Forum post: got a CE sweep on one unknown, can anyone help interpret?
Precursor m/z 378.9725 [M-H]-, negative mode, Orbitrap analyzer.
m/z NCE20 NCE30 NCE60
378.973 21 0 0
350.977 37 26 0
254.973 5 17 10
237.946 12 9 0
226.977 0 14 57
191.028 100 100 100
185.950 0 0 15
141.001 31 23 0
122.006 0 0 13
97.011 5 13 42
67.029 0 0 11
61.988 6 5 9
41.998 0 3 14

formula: C16H10Cl2N2O3S
smiles: Cc1cc(C(=O)NN=Cc2coc3c(Cl)cc(Cl)cc3c2=O)cs1
